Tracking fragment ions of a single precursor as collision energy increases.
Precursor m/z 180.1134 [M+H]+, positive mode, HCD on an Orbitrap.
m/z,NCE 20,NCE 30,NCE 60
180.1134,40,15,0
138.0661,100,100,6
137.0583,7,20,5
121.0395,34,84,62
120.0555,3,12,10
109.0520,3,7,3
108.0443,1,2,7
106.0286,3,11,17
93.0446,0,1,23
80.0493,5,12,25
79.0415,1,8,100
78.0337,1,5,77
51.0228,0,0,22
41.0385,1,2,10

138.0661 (C6H8N3O+) is most intense at low collision energy but is overtaken by 79.0415 (C5H5N+) at high collision energy.
- Assigned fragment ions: 138.0661 C6H8N3O+, 137.0583 C6H7N3O+, 121.0395 C6H5N2O+, 120.0555 C6H6N3+, 106.0286 C6H4NO+, 93.0446 C5H5N2+, 80.0493 C5H6N+, 79.0415 C5H5N+
- State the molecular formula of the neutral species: C9H13N3O
- Best-matching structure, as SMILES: CC(C)NNC(=O)c1ccncc1
- Can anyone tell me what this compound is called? iproniazid
